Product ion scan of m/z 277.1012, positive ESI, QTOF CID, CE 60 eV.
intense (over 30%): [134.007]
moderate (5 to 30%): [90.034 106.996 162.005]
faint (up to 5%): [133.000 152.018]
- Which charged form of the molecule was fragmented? [M+H]+
- Which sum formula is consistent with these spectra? C14H16N2O2S
- Can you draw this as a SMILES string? CC1CN(C(=O)c2ccc3ncsc3c2)CC1CO
